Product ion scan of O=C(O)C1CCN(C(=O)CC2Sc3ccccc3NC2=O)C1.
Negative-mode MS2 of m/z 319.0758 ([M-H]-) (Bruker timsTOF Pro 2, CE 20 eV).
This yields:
BIG PEAKS (over 30%): 114.055 [C5H8NO2-] 160.022 [C9H6NS-] 204.012 [C10H6NO2S-] 319.075 [C15H15N2O4S-]
MID-SIZE PEAKS (5 to 30%): 124.022 [C6H6NS-]
SMALL PEAKS (up to 5%): 134.007 [C7H4NS-]
CCS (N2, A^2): 232.9
